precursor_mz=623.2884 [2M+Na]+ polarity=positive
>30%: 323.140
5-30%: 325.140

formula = C14H24N2O3S
instrument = Bruker timsTOF Pro 2
collision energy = stepped 20/40/60 eV
ccs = 242.4
